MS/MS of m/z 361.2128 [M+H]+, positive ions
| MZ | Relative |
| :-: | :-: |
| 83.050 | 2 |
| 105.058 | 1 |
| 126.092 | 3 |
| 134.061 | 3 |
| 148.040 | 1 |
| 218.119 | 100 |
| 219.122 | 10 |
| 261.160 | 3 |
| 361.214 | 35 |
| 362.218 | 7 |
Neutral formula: C20H28N2O4
Key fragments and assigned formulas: 218.119 C13H16NO2+
Unsaturation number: 8
Give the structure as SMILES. CC(C)(C)CNC(=O)c1ccc(C(=O)N2CCOCC23CCOC3)cc1
Which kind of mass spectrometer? Bruker timsTOF Pro 2
Which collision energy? 40 eV
Collision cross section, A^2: 197.8
